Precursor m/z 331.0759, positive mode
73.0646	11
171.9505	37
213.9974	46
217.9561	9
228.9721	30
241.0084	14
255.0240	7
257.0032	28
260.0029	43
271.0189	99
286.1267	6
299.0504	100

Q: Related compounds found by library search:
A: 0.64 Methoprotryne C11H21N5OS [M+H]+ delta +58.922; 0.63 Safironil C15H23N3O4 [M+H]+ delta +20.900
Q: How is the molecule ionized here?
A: [M+H]+
Q: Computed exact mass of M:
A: 330.0691
Q: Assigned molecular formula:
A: C12H19BrN4O2
Q: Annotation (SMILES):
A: COCCCNC(=O)c1nc(NC(C)C)ncc1Br
Q: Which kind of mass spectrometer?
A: Orbitrap ID-X
Q: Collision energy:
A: 30% (normalized)
